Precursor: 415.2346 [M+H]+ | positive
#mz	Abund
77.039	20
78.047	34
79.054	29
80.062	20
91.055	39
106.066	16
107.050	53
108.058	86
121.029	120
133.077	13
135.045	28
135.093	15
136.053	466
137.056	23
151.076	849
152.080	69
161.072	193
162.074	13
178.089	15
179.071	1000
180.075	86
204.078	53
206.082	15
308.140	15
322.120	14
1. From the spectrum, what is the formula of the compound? C22H30N4O4
2. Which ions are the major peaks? 204.078 C10H10N3O2+; 179.071 C10H11O3+; 161.072 C9H9N2O+; 151.076 C9H11O2+; 107.050 C7H7O+
3. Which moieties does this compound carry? amide; methoxy; benzene ring; pyrazole
4. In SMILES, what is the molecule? COc1cc(C)c(C(=O)NCC2CCn3ncc(C(=O)NC(C)C)c3C2)cc1OC
5. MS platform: Bruker timsTOF Pro 2
6. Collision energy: 60 eV
7. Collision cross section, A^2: 202.6
